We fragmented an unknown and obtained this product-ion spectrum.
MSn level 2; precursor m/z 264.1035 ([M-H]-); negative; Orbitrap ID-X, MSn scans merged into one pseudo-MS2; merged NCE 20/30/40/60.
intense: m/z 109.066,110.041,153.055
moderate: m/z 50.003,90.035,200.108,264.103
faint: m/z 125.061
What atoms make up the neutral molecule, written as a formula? C14H16FNO3. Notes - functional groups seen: carboxylic acid; amide; benzene ring; aryl fluoride. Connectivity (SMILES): c1(F)ccccc1NC(=O)C1CCCCC1C(=O)O. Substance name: 2-[(2-fluorophenyl)carbamoyl]cyclohexane-1-carboxylic acid.
